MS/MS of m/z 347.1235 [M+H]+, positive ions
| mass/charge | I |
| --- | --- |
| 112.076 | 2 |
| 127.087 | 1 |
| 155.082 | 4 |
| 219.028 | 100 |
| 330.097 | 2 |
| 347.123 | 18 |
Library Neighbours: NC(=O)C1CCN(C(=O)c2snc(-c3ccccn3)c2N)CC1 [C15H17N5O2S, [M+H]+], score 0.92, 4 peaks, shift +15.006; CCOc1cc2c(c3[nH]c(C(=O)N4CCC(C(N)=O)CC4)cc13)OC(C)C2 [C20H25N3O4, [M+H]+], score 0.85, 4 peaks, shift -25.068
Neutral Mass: 346.1151
Candidate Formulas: C8H20F2N8OS2 (-2.1 ppm), C18H19FN2O2S (+3.2 ppm), C15H23FN2O2S2 (-6.6 ppm), C13H14N8O4 (+7.0 ppm), C14H23Cl2F3N2 (-8.1 ppm); 87 CHNOPSFCl formulas within 10 ppm
Formula: C18H19FN2O2S
Smiles: Cc1cc(C(=O)N2CCC(C(N)=O)CC2)sc1-c1ccc(F)cc1
Instrument: Bruker timsTOF Pro 2
Collision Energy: 20 eV
Ccs: 185.2
